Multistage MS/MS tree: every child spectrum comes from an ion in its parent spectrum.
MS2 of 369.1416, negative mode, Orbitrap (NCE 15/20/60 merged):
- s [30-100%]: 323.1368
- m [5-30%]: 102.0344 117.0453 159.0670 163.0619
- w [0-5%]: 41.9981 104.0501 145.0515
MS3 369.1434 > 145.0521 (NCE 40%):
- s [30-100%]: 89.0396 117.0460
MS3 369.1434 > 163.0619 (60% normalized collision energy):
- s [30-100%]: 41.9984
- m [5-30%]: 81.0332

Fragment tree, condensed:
C16H17N8O3- -(C9H12N4O3)-> C7H5N4-
C16H17N8O3- -(C9H10N4O2)-> C7H7N4O-
ADDUCT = [M+HCOO]-
FORMULA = C15H16N8O
SMILES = O=C(Cn1nnc(-c2ccccc2)n1)NC1CCc2ncnn2C1
